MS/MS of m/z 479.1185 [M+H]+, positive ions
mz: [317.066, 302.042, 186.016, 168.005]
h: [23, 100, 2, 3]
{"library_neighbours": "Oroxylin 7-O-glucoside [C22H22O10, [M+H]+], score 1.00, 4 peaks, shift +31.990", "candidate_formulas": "C22H22O12 (+0.2 ppm), C17H22F4O11 (+2.9 ppm), C30H20FO3P (-4.6 ppm); 222 CHNOPSFCl formulas within 5 ppm", "formula": "C22H22O12", "fragments": "317.066 C16H13O7+; 302.042 C15H10O7+", "class": "Phenylpropanoids and polyketides / Flavonoids", "np_class": "Shikimates and Phenylpropanoids; Flavonoids", "name": "Nepitrin", "smiles": "COc1c(OC2OC(CO)C(O)C(O)C2O)cc2oc(-c3ccc(O)c(O)c3)cc(=O)c2c1O", "instrument": "Orbitrap ID-X", "collision_energy": "60% (normalized)"}
